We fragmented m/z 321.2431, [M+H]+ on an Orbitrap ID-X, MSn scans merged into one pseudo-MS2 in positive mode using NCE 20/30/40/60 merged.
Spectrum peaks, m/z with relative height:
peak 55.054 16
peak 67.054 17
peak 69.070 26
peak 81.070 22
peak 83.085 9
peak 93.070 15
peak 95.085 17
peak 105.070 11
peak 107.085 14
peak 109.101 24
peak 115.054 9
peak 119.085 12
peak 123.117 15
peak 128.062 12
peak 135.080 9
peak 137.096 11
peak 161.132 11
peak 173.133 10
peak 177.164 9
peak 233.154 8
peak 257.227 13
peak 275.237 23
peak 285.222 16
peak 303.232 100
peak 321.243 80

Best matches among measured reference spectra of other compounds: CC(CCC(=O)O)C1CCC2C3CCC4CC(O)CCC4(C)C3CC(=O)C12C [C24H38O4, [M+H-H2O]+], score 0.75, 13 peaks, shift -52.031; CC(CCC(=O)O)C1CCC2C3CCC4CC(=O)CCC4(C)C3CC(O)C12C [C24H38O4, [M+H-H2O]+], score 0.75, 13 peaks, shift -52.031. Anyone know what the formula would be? C20H32O3. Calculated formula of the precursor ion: C20H33O3+. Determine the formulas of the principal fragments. 303.232 C20H31O2+; 275.237 C19H31O+; 109.101 C8H13+; 81.070 C6H9+; 69.070 C5H9+. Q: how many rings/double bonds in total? 5. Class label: Prenol lipids / Diterpenoids. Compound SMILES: C1(C)=C(CCC(C)CC(=O)O)C2(C)CCCC(C)(C)C2CC1=O. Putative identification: 5-[(8aS)-2,5,5,8a-tetramethyl-3-oxo-4a,6,7,8-tetrahydro-4H-naphthalen-1-yl]-3-methylpentanoic acid.
